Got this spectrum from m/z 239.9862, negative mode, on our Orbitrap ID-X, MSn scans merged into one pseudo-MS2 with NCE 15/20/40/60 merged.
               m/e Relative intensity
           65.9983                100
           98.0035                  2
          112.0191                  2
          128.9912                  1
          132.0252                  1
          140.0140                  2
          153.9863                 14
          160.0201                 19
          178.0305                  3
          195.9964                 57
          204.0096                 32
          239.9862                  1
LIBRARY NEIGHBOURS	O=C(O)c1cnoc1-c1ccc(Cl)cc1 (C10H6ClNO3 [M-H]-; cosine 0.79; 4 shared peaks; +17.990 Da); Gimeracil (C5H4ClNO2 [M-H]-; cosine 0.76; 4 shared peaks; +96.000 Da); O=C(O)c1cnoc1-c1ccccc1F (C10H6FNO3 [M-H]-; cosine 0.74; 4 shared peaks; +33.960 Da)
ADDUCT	[M-H]-
FORMULA	C10H5ClFNO3
SMILES	Clc1cc(F)ccc1-c1oncc1C(=O)O
